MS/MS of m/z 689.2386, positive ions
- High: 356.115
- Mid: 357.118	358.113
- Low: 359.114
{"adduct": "[2M+Na]+", "formula": "C17H20ClN3O2", "instrument": "Bruker timsTOF Pro 2", "collision_energy": "60 eV", "ccs": "262.9"}
